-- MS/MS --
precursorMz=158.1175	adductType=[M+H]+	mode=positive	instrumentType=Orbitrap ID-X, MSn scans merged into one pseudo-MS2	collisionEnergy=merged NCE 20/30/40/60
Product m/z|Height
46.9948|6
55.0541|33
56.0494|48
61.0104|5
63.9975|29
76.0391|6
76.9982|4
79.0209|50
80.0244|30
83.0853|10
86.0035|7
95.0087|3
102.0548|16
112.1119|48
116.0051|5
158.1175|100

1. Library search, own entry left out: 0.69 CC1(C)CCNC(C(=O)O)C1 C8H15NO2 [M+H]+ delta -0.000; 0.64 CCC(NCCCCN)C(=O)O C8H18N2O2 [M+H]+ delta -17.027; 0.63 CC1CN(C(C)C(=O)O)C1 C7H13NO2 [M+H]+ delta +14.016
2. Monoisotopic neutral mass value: 157.1103
3. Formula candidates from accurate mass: C8H15NO2 (-0.4 ppm)
4. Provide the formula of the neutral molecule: C8H15NO2
5. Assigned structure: CC1CCC(C)N1CC(=O)O
